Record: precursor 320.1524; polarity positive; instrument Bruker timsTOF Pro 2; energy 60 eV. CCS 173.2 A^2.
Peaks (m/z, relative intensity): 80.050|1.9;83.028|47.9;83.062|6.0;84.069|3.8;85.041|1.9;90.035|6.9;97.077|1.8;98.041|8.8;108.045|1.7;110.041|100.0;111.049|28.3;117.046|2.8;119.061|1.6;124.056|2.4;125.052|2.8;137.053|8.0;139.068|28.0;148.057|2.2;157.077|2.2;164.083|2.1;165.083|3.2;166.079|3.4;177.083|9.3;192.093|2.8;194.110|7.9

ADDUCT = [M+H]+
FORMULA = C15H18FN5O2
SMILES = CC(=O)NC1(c2nc(C)no2)CCN(Cc2ccncc2F)C1
NAME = N-{1-[(3-fluoropyridin-4-yl)methyl]-3-(3-methyl-1,2,4-oxadiazol-5-yl)pyrrolidin-3-yl}acetamide
